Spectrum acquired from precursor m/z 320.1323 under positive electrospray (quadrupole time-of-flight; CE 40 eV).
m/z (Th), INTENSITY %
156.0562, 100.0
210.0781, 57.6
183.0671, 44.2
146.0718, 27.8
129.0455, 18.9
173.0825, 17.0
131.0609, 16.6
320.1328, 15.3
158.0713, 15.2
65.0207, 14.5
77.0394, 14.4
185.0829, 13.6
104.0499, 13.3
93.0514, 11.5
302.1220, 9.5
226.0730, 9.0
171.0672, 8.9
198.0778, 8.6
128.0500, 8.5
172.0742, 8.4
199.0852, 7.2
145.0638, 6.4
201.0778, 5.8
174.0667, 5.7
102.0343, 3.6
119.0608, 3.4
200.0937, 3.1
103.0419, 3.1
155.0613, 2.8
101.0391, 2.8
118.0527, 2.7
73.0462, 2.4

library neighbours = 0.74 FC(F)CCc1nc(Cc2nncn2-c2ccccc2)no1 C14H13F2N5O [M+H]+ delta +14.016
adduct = [M+H]+
formula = C15H15F2N5O
fragments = 210.0781 C8H9FN5O+; 156.0562 C9H6N3+; 146.0718 C8H8N3+
name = 5-(1,1-difluoro-2-methylpropan-2-yl)-3-[(4-phenyl-4H-1,2,4-triazol-3-yl)methyl]-1,2,4-oxadiazole
smiles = CC(C)(c1nc(Cc2nncn2-c2ccccc2)no1)C(F)F
